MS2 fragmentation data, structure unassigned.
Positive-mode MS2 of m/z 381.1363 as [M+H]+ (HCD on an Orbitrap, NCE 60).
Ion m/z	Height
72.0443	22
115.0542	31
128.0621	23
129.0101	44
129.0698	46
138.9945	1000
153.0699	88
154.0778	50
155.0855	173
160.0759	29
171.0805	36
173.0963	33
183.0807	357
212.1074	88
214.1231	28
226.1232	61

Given [M+H]+, one obtains M = 381.1363 - 1.0073 = 380.1290 Da.
66 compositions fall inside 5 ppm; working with C22H21ClN2O2 (-0.3 ppm; RDBE 13).
Assigned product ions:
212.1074 C14H14NO+, loss of C8H8ClNO
183.0807 C13H11O+, loss of C9H11ClN2O
155.0855 C12H11+, loss of C10H11ClN2O2
153.0699 C12H9+, loss of C10H13ClN2O2
138.9945 C7H4ClO+, loss of C15H18N2O
Which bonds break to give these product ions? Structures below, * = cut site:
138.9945 *C(=O)c1ccc(Cl)cc1
This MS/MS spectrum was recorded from Clc1ccc(C(=O)N2CCC(=Cc3ccc(C4=NCCO4)cc3)CC2)cc1, which has the formula C22H21ClN2O2.
